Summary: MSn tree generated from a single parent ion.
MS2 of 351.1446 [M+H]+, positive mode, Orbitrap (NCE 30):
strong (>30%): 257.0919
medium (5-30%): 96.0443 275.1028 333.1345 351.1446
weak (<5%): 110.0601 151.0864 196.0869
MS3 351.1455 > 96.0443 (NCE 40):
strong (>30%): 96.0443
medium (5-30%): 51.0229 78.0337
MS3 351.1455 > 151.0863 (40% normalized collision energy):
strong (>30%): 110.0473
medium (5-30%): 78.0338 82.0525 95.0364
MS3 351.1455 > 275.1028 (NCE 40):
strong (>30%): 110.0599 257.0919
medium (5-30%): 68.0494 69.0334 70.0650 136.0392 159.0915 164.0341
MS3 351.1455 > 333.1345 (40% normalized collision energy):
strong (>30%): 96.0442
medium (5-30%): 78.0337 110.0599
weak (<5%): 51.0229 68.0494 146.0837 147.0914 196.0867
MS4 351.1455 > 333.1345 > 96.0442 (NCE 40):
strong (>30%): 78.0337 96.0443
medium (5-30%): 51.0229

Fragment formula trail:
C19H19N4O3+ -(C14H13N3O2)-> C5H6NO+
C19H19N4O3+ -(C11H8N2O2)-> C8H11N2O+
C19H19N4O3+ -(H2O)-> C19H17N4O2+ -(C14H11N3O)-> C5H6NO+
{"formula": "C19H18N4O3", "smiles": "c1(NC(=O)c2cccc(NC(=O)Cc3c(C)noc3C)c2)ccccn1"}
